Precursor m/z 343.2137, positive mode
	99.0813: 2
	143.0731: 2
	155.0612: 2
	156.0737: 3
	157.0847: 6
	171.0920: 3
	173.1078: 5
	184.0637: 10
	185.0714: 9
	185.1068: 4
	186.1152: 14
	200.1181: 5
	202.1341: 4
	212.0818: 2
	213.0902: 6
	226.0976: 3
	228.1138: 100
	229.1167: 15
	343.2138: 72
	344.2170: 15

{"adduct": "[M+H]+", "formula": "C19H26N4O2", "fragments": "228.1138 C13H14N3O+, 186.1152 C12H14N2+, 185.0714 C11H9N2O+, 184.0637 C11H8N2O+, 173.1078 C11H13N2+", "smiles": "CC(NC(=O)NCc1cc(N(C)C)nc2ccccc12)C1CCCO1", "name": "1-{[2-(dimethylamino)quinolin-4-yl]methyl}-3-[1-(oxolan-2-yl)ethyl]urea", "instrument": "Bruker timsTOF Pro 2", "collision_energy": "20/40/60 eV combined", "ccs": "186.7"}
